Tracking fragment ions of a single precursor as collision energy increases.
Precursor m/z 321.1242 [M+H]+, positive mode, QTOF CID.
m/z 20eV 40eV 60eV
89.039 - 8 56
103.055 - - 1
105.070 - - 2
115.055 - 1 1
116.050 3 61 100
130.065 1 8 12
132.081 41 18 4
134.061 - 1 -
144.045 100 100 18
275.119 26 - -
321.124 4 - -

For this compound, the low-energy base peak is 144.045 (C9H6NO+) and the high-energy base peak is 116.050 (C8H6N+).
Product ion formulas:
275.119 C18H15N2O+, 144.045 C9H6NO+, 132.081 C9H10N+, 130.065 C9H8N+, 116.050 C8H6N+, 89.039 C7H5+
Neutral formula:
C19H16N2O3
Resolved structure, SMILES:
N#CCc1cccc(C(=O)N2Cc3ccccc3CC2C(=O)O)c1
